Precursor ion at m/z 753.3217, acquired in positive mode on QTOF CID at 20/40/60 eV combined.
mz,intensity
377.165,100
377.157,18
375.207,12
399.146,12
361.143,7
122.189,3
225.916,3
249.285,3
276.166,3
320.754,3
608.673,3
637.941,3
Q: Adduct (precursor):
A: [2M+H]+
Q: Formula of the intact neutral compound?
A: C18H24N4O3S
Q: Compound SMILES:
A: c1cccc(S(C)(=O)=O)c1-n1cc(C(=O)N2CCCC(C)C2CN)cn1
